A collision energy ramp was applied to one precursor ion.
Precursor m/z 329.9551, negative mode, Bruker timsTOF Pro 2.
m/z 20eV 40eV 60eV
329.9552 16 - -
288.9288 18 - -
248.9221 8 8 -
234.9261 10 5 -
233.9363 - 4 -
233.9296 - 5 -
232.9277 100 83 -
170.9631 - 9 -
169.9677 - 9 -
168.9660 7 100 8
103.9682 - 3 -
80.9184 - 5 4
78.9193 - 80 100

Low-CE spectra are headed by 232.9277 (C7H6BrO2S-); high-CE spectra are headed by 78.9193 (Br-).
1. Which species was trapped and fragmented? [M-H]-
2. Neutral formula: C10H10BrN3O3S
3. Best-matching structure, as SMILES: Cc1cc(Br)ccc1S(=O)(=O)Nc1nonc1C
